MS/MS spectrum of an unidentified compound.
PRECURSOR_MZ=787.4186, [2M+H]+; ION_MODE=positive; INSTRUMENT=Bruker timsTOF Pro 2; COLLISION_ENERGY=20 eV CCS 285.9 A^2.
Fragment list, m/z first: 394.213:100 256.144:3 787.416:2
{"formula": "C23H27N3O3", "groups": "amide, methoxy, benzene ring, pyridine", "smiles": "COc1ccc(CN(CC2CCC2)C(=O)Cc2c[nH]c3ncccc23)c(OC)c1"}
